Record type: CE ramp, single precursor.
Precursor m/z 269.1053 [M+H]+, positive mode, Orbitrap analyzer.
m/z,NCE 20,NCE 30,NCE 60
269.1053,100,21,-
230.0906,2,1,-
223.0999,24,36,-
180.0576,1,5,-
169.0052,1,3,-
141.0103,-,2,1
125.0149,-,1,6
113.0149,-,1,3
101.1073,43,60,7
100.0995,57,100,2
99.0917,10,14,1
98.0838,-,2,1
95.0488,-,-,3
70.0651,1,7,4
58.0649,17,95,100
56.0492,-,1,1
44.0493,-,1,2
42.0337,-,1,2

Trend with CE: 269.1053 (C13H18ClN2O2+) dominant early, 58.0649 (C3H8N+) dominant late.
Fragments	223.0999 C12H16ClN2+, 101.1073 C5H13N2+, 100.0995 C5H12N2+, 99.0917 C5H11N2+, 58.0649 C3H8N+
Formula	C13H17ClN2O2
Smiles	CN1CCN(C(C(=O)O)c2cccc(Cl)c2)CC1
